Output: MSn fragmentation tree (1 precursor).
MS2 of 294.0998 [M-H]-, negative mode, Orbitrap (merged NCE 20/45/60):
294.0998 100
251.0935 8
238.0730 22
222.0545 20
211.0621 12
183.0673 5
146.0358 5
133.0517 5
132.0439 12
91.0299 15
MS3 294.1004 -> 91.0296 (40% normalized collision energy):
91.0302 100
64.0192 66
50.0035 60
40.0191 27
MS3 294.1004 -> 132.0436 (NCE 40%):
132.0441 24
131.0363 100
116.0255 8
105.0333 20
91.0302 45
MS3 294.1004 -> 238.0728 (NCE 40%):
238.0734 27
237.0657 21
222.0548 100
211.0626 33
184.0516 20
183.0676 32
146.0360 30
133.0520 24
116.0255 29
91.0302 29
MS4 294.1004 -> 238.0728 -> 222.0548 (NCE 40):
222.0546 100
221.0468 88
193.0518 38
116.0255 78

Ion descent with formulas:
C15H12N5O2- -(C10H9N3O2)-> C5H3N2-
C15H12N5O2- -(C9H8NO2)-> C6H4N4-
C15H12N5O2- -(C3H4O)-> C12H8N5O- -(H2N)-> C12H6N4O-
1. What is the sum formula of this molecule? C15H13N5O2
2. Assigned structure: CC1Oc2ccc(Nc3ncnc4[nH]ccc34)cc2NC1=O
